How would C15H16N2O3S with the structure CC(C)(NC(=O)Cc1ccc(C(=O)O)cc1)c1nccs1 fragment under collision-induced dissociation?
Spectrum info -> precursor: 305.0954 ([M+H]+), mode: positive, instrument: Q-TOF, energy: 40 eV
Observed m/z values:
86.006 : 4
98.006 : 4
126.038 : 100
128.033 : 5
135.044 : 5
CCS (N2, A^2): 172.4
